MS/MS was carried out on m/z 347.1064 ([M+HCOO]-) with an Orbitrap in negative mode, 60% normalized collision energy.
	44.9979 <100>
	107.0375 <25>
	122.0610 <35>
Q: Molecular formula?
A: C16H18N2O2S
Q: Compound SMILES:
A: COc1cccc(NC(=O)NCC2(c3cccs3)CC2)c1
